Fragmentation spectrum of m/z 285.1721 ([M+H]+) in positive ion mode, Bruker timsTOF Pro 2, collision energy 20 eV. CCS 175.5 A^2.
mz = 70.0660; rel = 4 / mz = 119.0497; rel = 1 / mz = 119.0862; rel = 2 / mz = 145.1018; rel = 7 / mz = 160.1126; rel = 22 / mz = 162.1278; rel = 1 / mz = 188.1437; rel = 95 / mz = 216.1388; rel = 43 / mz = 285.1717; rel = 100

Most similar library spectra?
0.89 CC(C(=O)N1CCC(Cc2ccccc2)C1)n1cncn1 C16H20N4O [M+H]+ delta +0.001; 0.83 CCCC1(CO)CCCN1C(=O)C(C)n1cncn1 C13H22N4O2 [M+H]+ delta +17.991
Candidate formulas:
C16H20N4O (+3.9 ppm), C8H24N6O3S (+6.2 ppm), C12H26ClFN2O2 (-6.5 ppm), C11H20F4N4 (+8.5 ppm), C13H26F2O2S (+9.4 ppm); 16 CHNOPSFCl formulas within 10 ppm
Which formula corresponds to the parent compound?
C16H20N4O
Do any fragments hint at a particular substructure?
70.0660 = pyrrolinium (proline/pyrrolidine immonium)
Molecular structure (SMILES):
Cc1ccccc1C1CCN(C(=O)C(C)n2cncn2)C1
